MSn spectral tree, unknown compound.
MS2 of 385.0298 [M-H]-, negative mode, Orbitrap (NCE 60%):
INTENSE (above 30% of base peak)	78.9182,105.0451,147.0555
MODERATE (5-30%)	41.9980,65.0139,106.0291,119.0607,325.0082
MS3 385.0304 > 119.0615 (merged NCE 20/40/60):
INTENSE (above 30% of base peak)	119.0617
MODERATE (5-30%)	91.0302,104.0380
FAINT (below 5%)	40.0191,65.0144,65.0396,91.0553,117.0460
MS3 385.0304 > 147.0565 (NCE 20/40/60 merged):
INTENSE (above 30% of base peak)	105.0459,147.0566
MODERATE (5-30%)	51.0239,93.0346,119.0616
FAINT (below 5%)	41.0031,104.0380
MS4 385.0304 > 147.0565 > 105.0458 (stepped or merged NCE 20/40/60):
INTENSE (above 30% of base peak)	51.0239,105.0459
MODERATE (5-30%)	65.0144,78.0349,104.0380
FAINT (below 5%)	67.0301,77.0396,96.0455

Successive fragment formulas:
C17H14BrN4O2- -(C10H7BrN2O2)-> C7H7N2-
C17H14BrN4O2- -(C9H7BrN2O)-> C8H7N2O- -(C2H2O)-> C6H5N2-
Anyone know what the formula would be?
C17H15BrN4O2
Any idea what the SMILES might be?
CC(=NNC(=O)c1cc(-c2ccc(C)o2)[nH]n1)c1ccc(Br)cc1
